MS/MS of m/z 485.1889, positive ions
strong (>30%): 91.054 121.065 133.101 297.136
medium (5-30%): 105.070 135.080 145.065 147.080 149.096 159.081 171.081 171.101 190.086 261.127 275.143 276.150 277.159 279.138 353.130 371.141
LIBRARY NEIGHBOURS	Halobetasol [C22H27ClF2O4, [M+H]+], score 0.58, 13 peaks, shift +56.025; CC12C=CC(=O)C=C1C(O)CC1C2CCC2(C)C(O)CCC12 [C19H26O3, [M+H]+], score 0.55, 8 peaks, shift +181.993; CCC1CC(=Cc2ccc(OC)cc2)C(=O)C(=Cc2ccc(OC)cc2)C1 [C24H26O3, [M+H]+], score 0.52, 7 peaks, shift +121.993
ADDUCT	[M+H]+
CANDIDATE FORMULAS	C16H24F4N8O5 (+2.2 ppm), C25H31ClF2O5 (-2.4 ppm), C19H29ClF4N6S (+3.5 ppm); 166 CHNOPSFCl formulas within 5 ppm
FORMULA	C25H31ClF2O5
CLASS	Lipids and lipid-like molecules > Steroids and steroid derivatives > Pregnane steroids
SMILES	C(C)C(=O)OC1(C(=O)CCl)C(C)CC2C3CC(F)C4=CC(=O)C=CC4(C)C3(F)C(O)CC21C
NAME	Halobetasol propionate
INSTRUMENT	Orbitrap ID-X
COLLISION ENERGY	merged NCE 15/20/60
